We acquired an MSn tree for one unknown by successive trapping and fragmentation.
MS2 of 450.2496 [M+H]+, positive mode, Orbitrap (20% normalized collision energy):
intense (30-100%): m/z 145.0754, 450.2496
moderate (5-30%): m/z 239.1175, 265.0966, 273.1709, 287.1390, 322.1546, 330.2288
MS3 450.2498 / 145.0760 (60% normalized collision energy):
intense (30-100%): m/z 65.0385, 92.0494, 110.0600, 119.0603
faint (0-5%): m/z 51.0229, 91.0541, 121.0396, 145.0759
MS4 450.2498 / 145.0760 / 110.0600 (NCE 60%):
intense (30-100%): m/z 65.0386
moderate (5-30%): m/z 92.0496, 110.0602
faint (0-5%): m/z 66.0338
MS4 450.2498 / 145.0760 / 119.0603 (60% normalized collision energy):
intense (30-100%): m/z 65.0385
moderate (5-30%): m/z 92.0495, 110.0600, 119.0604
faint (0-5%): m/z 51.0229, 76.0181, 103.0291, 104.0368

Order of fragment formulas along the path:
C25H32N5O3+, minus C16H23N3O3 gives C9H9N2+, minus C2H2 gives C7H7N2+
formula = C25H31N5O3
smiles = Cc1ccc2nc(COc3ccccc3C(=O)NCCCN3CCCC(C(N)=O)C3)cn2c1
